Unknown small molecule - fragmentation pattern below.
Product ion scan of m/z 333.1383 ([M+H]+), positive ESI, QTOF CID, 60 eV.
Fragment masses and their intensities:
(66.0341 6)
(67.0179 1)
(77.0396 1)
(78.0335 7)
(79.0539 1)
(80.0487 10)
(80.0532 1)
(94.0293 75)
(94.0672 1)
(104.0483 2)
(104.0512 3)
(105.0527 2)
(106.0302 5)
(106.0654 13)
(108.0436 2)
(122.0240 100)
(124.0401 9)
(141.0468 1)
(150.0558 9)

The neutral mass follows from [M+H]+ as 333.1383 - 1.0073 = 332.1310 Da.
formula_candidates=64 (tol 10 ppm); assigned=C16H20N4O2S; error=+1.0 ppm; rdbe=9
Peak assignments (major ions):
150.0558 C8H8NO2+, loss of C8H13N3S
124.0401 C6H6NO2+, loss of C10H15N3S
122.0240 C6H4NO2+, loss of C10H17N3S
106.0654 C7H8N+, loss of C9H13N3O2S
94.0293 C5H4NO+, loss of C11H17N3OS
80.0487 C5H6N+, loss of C11H15N3O2S
78.0335 C5H4N+, loss of C11H17N3O2S
Fragmentation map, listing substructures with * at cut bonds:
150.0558 *C(=O)c1cccnc1OCC
124.0401 *Oc1ncccc1C(*)=O
122.0240 *Oc1ncccc1C(*)=O
94.0293 *Oc1ncccc1*
The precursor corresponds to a C16H20N4O2S species with structure c1cnc(OCC)c(C(=O)Nc2nc3c(s2)CN(CC)CC3)c1.
